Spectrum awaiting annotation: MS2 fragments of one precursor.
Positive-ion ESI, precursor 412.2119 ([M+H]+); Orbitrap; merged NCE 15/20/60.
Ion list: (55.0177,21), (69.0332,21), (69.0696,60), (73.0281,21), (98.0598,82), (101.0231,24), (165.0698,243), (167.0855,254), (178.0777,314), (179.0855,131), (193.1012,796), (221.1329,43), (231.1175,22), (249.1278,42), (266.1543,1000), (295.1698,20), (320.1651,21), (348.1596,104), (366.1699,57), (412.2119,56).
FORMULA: C24H29NO5
SMILES: CCOC(=O)C(C)CC(Cc1ccc(-c2ccccc2)cc1)NC(=O)CCC(=O)O
NAME: Sacubitril
